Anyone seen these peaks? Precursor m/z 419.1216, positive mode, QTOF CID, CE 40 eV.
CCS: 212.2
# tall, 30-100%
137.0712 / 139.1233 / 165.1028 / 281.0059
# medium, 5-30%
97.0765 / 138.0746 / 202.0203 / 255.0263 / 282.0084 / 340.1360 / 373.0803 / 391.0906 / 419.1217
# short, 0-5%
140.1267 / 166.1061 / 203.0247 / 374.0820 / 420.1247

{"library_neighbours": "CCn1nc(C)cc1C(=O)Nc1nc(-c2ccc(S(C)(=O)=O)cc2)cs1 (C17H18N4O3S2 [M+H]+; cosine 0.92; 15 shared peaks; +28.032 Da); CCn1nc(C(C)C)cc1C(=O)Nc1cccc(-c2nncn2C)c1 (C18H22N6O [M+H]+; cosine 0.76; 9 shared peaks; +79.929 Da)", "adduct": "[M+H]+", "candidate_formulas": "C19H22N4O3S2 (+2.4 ppm), C9H23F4N6O4PS (-7.7 ppm), C10H23Cl2F3N6O4 (+8.0 ppm); 231 CHNOPSFCl formulas within 10 ppm", "formula": "C19H22N4O3S2", "fragments": "391.0906 C17H19N4O3S2+, 373.0803 C17H17N4O2S2+, 340.1360 C18H20N4OS+, 202.0203 C10H6N2OS+, 165.1028 C9H13N2O+, 139.1233 C8H15N2+, 137.0712 C7H9N2O+, 97.0765 C5H9N2+", "neutral_losses": "C2H4 (ethylene) to 391.0906", "rdbe": "11", "smiles": "S(C)(=O)(=O)c1ccc(-c2csc(NC(=O)c3cc(C(C)C)nn3CC)n2)cc1", "name": "1-ethyl-N-[4-(4-methanesulfonylphenyl)-1,3-thiazol-2-yl]-3-(propan-2-yl)-1H-pyrazole-5-carboxamide"}
